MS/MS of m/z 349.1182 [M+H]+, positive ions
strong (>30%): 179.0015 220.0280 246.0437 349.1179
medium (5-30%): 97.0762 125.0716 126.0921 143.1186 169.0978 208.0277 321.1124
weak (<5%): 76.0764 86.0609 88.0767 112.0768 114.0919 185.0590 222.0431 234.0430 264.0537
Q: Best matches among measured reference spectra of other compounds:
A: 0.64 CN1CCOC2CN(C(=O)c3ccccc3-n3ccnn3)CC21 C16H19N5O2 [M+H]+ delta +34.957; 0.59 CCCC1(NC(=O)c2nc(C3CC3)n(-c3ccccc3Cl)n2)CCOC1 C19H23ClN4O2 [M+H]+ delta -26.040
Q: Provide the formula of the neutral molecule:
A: C15H17ClN6O2
Q: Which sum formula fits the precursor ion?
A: C15H18ClN6O2+
Q: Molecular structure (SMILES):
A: CN1CCOC2CN(C(=O)c3cc(Cl)ccc3-n3cnnn3)CC21
Q: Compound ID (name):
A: 1-{2-[(4aS,7aR)-4-methyl-octahydropyrrolo[3,4-b][1,4]oxazine-6-carbonyl]-4-chlorophenyl}-1H-1,2,3,4-tetrazole
Q: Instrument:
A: Bruker timsTOF Pro 2
Q: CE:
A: 20 eV
Q: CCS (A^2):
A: 179.6
